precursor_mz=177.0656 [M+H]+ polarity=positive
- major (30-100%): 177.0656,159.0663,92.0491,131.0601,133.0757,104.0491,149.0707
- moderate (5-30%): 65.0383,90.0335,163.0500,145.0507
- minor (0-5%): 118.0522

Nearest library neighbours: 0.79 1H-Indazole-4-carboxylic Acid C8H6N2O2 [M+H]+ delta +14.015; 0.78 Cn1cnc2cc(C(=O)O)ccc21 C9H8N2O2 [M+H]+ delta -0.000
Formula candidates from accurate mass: C9H8N2O2 (-1.4 ppm), C4H9ClN6 (+3.4 ppm)
Neutral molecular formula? C9H8N2O2
Precursor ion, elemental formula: C9H9N2O2+
Proposed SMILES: Cn1cnc2cccc(C(=O)O)c21
Which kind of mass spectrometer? Orbitrap ID-X
Energy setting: 45% (normalized)
